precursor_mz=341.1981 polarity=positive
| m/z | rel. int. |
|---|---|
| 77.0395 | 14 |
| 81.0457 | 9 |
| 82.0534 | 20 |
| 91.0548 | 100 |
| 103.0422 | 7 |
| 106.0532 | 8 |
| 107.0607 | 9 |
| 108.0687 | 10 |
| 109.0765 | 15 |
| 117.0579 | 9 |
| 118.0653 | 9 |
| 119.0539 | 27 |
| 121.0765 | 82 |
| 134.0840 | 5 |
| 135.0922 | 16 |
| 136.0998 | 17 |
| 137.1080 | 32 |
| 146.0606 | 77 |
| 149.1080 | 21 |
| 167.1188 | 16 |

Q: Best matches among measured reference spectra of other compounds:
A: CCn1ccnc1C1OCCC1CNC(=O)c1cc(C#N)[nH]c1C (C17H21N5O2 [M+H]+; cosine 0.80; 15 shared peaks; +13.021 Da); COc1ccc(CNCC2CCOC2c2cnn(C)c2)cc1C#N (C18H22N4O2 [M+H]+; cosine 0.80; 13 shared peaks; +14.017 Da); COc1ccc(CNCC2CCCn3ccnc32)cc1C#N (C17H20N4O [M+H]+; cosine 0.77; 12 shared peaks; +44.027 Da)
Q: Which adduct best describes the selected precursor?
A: [M+H]+
Q: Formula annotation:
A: C19H24N4O2
Q: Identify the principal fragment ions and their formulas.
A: 149.1080 C9H13N2+; 146.0606 C9H8NO+; 137.1080 C8H13N2+; 121.0765 C7H9N2+; 91.0548 C7H7+
Q: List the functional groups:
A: methoxy, secondary amine, nitrile, benzene ring, imidazole
Q: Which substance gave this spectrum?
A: 5-[({[(2R,3S)-2-(1-ethyl-1H-imidazol-2-yl)oxolan-3-yl]methyl}amino)methyl]-2-methoxybenzonitrile
Q: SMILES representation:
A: c1(OC)ccc(CNCC2CCOC2c2nccn2CC)cc1C#N
Q: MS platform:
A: Bruker timsTOF Pro 2
Q: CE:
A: 60 eV
Q: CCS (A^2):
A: 180.7
